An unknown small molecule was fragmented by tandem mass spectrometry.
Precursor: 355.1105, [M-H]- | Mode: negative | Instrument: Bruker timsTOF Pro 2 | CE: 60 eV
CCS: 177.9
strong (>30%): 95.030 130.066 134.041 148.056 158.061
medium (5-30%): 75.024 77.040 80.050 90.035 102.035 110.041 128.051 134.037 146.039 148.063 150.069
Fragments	158.061 C10H8NO-, 148.056 C9H7FN-, 134.041 C8H5FN-, 130.066 C9H8N-, 95.030 C6H4F-
Formula	C19H17FN2O4
Rdbe	12
Groups	carboxylic acid; amide; lactam; benzene ring; aryl fluoride
Smiles	O=C(O)c1ccc(CNC(=O)c2cc(N3CCCC3=O)ccc2F)cc1
Name	4-({[2-fluoro-5-(2-oxopyrrolidin-1-yl)phenyl]formamido}methyl)benzoic acid
